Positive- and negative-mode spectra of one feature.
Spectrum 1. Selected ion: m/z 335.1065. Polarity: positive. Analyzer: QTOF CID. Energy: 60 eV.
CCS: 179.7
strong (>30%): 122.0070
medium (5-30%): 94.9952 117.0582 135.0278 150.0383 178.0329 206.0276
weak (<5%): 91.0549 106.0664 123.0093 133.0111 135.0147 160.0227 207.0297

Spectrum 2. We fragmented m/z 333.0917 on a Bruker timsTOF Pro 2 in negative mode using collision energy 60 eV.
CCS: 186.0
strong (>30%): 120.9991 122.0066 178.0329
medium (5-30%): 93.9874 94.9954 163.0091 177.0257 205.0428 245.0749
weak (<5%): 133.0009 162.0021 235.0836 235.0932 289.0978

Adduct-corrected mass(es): 334.0992 from 335.1065 as [M+H]+, 334.0990 from 333.0917 as [M-H]-.
Predicted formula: C16H18N2O4S. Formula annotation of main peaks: from the [M-H]- precursor, 245.0749 C13H13N2OS-; 178.0329 C9H8NOS-; 177.0257 C9H7NOS-; 122.0066 C6H4NS-; 120.9991 C6H3NS-. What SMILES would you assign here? CC1Sc2ccc(C(=O)N3CCCC(C(=O)O)C3)cc2NC1=O.
